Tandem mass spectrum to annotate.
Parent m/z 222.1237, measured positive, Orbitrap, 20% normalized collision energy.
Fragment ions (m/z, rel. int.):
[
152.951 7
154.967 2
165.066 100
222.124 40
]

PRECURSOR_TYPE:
[M+H]+
Elemental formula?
C11H15N3O2
Annotated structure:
CN1CCN(c2cc(C(=O)O)ccn2)CC1
